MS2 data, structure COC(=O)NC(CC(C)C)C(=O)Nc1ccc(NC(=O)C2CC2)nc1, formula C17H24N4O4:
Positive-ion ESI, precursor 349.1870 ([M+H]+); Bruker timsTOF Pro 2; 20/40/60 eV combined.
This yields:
349.188 100 C17H25N4O4+
178.098 31 C9H12N3O+
88.039 24 C3H6NO2+
110.072 18 C5H8N3+
144.102 14 C7H14NO2+
160.087 13 C9H10N3+
189.103 11 C11H13N2O+
136.051 10 C6H6N3O+
147.056 10 C8H7N2O+
331.177 6 C17H23N4O3+
93.045 5 C5H5N2+
Ion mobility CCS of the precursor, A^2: 194.0
